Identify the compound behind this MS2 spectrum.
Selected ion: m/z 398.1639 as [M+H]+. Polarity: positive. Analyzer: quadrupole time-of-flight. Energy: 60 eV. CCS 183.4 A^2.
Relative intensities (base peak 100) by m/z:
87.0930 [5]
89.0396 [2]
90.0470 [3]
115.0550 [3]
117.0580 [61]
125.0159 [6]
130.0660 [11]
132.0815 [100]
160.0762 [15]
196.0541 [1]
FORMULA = C22H24ClN3O2
SMILES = O=C(Cc1ccccc1Cl)N1CCN(C(=O)C2CCCc3cccnc32)CC1
